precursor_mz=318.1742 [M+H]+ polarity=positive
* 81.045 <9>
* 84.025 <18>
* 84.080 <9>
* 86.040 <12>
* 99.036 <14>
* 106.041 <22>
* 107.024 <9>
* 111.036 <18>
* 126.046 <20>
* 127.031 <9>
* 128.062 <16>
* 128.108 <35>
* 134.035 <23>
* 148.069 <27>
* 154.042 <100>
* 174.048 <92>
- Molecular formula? C13H21F2N5O2
- Total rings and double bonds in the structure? 5
- SMILES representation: FC(F)Cn1ccc(NC(=O)NCC(C)N2CCOCC2)n1
- MS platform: Bruker timsTOF Pro 2
- Energy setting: 60 eV
- CCS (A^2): 171.9
